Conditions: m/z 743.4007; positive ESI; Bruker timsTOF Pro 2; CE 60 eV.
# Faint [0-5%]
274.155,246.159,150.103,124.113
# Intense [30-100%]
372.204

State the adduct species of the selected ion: [2M+H]+. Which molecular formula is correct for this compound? C19H25N5O3. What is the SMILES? Cn1nccc1N1CCCC(N2C(=O)C3CC4CCCCC4N3C2=O)C1=O.
